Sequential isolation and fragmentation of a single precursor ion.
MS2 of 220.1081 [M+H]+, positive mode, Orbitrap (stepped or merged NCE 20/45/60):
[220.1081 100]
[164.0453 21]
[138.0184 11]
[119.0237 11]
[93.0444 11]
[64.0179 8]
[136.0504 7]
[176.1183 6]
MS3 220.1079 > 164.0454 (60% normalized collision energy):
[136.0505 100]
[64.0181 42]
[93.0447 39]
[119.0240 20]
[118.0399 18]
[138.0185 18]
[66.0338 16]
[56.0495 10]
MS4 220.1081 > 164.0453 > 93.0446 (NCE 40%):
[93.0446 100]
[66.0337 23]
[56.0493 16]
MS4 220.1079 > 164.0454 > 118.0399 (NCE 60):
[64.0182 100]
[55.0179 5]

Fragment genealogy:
C11H14N3O2+ -(C4H8)-> C7H6N3O2+ -(CH2O2)-> C6H4N3+
Based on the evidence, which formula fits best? C11H13N3O2. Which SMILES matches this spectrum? CC(C)(C)c1nnc2ccc(C(=O)O)cn12.
